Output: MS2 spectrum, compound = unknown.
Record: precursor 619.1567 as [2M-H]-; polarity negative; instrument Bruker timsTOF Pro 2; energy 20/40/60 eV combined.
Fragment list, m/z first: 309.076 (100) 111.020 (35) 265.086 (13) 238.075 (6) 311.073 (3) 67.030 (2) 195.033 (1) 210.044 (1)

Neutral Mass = 310.0833
Precursor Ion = C26H29Cl2N8O6-
Fragments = 309.076 C13H14ClN4O3-; 265.086 C12H14ClN4O-; 111.020 C4H3N2O2-
Formula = C13H15ClN4O3
Rdbe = 8
Groups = carboxylic acid; amide; imidazole; aryl chloride
Smiles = O=C(O)c1cn(CCNC(=O)c2cc(Cl)cn2CC)cn1
